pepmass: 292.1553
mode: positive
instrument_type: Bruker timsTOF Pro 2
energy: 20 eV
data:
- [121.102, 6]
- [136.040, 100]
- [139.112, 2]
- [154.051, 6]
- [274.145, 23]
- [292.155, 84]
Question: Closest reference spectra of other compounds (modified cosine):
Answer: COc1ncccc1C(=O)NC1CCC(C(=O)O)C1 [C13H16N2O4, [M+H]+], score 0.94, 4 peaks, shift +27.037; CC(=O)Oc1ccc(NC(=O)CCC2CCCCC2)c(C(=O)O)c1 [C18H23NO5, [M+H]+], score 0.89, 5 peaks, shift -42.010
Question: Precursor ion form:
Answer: [M+H]+
Question: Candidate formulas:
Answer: C16H21NO4 (+3.3 ppm), C11H22ClN5O2 (+6.3 ppm), C13H25NO4S (-8.3 ppm), C11H19F2N5O2 (-9.1 ppm); 18 CHNOPSFCl formulas within 10 ppm
Question: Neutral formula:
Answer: C16H21NO4
Question: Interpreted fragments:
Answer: 274.145 C16H20NO3+; 136.040 C7H6NO2+; 121.102 C9H13+
Question: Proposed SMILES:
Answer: O=C(CCC1CCCCC1)Nc1ccc(C(=O)O)c(O)c1
